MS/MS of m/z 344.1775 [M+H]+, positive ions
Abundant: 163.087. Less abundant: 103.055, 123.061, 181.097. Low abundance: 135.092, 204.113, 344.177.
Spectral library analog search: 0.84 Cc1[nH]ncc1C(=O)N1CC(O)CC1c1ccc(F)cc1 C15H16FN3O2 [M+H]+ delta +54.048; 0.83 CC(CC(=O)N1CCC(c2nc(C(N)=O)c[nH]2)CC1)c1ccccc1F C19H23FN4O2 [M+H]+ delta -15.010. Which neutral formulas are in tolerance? C21H26ClNO (-0.2 ppm), C10H24F2N7O2P (+1.5 ppm), C19H22FN3O2 (+1.8 ppm), C16H26ClF4N (+3.6 ppm), C11H26FN5O4S (+3.7 ppm); 44 CHNOPSFCl formulas within 10 ppm. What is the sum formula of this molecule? C19H22FN3O2. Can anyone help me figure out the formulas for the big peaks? 163.087 C9H11N2O+, 123.061 C8H8F+, 103.055 C8H7+. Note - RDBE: 10. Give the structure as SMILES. N(C)(CCc1ccc(F)cc1)C(=O)c1cc(N2CCOCC2)ccn1. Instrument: Bruker timsTOF Pro 2. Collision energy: 40 eV. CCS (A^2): 179.5.
